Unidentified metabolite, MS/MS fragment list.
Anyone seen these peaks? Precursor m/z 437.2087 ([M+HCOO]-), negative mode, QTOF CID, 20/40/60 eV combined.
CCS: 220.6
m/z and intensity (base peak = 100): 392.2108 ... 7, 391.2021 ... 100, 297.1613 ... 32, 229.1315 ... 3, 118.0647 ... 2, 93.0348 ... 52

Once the [M+HCOO]- adduct is accounted for, M = 437.2087 - 44.9982 = 392.2105 Da.
Accurate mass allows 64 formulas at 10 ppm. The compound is C24H28N2O3 (+1.3 ppm, 12 rings plus double bonds).
Consistent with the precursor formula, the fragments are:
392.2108 C24H28N2O3-, loss of CHO2
391.2021 C24H27N2O3-, loss of formic acid from the adduct (CH2O2)
297.1613 C18H21N2O2-, loss of C7H8O3
93.0348 C6H5O-, loss of C19H24N2O4
The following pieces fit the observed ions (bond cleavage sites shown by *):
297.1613 *Cc1ccc(CNC(=O)C2CCN(C(=O)C3CC3)CC2)cc1
93.0348 *Oc1ccccc1
The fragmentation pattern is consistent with O=C(NCc1ccc(COc2ccccc2)cc1)C1CCN(C(=O)C2CC2)CC1, formula C24H28N2O3.
